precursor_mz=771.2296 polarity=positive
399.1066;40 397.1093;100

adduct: [2M+Na]+
formula: C20H20ClFN2O2
rdbe: 11
instrument: Bruker timsTOF Pro 2
collision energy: stepped 20/40/60 eV
ccs: 263.5
